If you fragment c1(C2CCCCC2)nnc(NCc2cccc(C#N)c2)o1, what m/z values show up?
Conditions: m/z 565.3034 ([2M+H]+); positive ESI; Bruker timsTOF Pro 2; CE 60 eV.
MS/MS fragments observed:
283.156  999; 116.050  974; 125.108  71; 176.083  30; 166.098  26
CCS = 234.9
